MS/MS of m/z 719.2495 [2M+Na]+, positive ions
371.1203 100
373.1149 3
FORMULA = C18H21FN2O2S
INSTRUMENT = Bruker timsTOF Pro 2
COLLISION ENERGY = 40 eV
CCS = 259.4
